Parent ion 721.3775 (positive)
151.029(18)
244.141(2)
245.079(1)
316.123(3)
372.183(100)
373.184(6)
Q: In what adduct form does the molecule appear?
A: [2M+Na]+
Q: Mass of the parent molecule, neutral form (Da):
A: 349.1936
Q: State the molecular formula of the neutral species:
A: C17H27N5OS
Q: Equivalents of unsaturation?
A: 7
Q: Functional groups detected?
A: urea, pyrazole, thiazole
Q: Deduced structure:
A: CC(C)(C)n1nc(C(C)(C)C)cc1NC(=O)N(C)Cc1nccs1
Q: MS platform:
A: Bruker timsTOF Pro 2
Q: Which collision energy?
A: 40 eV
Q: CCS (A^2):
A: 263.9
